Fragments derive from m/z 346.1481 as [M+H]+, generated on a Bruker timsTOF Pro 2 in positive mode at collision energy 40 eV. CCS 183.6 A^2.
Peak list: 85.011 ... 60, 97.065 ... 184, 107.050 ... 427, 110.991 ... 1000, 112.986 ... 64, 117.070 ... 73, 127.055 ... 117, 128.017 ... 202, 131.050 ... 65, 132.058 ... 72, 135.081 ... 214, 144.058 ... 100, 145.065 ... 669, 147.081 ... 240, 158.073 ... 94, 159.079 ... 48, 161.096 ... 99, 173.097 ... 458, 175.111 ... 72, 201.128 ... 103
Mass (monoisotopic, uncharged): 345.1399. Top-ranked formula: C19H23NO3S. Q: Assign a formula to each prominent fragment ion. 173.097 C12H13O+, 145.065 C10H9O+, 110.991 C5H3OS+. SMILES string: CCOc1ccc(C2(CNC(=O)c3cccs3)CCOCC2)cc1. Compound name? N-{[4-(4-ethoxyphenyl)oxan-4-yl]methyl}thiophene-2-carboxamide.
